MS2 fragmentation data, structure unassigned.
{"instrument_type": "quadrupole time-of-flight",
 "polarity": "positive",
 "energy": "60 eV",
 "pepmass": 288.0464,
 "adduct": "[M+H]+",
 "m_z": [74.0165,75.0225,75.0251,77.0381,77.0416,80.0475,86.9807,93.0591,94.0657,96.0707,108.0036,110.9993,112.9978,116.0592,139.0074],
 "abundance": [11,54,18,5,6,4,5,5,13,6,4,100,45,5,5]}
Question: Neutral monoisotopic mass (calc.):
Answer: 287.0383
Question: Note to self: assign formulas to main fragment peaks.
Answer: 110.9993 C6H4Cl+; 94.0657 C6H8N+; 77.0381 C6H5+; 75.0225 C6H3+; 74.0165 C6H2+
Question: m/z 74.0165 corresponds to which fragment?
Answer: C6H2+
Question: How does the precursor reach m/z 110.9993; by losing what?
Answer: C6H11NO3S
Question: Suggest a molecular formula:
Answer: C12H14ClNO3S
Question: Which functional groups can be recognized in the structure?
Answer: alcohol, sulfonamide, benzene ring, pyrrolidine, aryl chloride
Question: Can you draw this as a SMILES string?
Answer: O=S(=O)(c1cccc(Cl)c1)N1CC(O)C2(CC2)C1
